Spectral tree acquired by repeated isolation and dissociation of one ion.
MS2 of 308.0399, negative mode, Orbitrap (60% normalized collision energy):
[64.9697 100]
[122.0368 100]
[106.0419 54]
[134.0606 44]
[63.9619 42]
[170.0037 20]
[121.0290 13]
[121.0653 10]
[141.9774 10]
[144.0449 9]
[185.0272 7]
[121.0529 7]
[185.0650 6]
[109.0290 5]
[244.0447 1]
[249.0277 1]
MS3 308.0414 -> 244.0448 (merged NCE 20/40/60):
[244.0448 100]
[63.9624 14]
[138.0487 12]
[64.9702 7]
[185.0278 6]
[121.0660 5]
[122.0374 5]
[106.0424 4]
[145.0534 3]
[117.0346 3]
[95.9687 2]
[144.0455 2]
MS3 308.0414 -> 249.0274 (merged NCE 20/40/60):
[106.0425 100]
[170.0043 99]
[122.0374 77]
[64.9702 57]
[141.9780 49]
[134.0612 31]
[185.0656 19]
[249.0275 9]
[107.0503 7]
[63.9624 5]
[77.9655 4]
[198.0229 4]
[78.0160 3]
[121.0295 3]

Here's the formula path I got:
C11H12F2NO5S- -(CHFO2)-> C10H11FNO3S-
C11H12F2NO5S- -(C2H3O2)-> C9H9F2NO3S-
1. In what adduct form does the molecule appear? [M-H]-
2. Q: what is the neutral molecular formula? C11H13F2NO5S
3. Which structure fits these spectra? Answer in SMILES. COc1ccc(S(=O)(=O)NCC(F)F)c(CC(=O)O)c1
